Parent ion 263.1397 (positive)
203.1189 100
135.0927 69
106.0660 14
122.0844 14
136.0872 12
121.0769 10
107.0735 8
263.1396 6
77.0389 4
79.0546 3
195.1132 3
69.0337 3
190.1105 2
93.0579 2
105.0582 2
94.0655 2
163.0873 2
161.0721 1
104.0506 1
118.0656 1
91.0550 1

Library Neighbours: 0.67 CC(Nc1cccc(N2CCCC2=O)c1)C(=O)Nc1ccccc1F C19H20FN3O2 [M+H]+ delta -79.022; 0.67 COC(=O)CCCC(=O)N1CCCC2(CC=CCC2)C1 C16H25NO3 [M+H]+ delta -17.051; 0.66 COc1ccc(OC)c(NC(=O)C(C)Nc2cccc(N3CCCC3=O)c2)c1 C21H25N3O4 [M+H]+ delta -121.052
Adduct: [M+H]+
Candidate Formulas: C14H18N2O3 (+2.6 ppm), C12H20F2N2S (+3.4 ppm), C9H19ClN6O (+5.9 ppm), C12H15FN6 (-6.9 ppm); 13 CHNOPSFCl formulas within 10 ppm
Formula: C14H18N2O3
Fragments: 203.1189 C12H15N2O+, 135.0927 C8H11N2+, 106.0660 C7H8N+
Groups: ester, amide, methoxy, aniline nitrogen, benzene ring
Smiles: Cc1ccc(NC(=O)C2CC2)cc1NCC(=O)OC
Name: methyl 2-[(5-cyclopropaneamido-2-methylphenyl)amino]acetate
Instrument: Bruker timsTOF Pro 2
Collision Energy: stepped 20/40/60 eV
Ccs: 163.4
